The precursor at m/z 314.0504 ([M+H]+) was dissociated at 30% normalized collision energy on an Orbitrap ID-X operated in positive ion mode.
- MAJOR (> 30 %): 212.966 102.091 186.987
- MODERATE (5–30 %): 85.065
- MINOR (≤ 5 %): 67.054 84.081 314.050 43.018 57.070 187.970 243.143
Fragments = 212.966 C7H6BrN2O+; 186.987 C6H8BrN2+; 102.091 C5H12NO+; 85.065 C5H9O+; 67.054 C5H7+
Diagnostic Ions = 57.070 = butyl cation
Formula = C12H16BrN3O2
Rdbe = 6
Groups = urea; pyridine; aryl bromide
Smiles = Cc1nc(NC(=O)NCC2CCCO2)ccc1Br
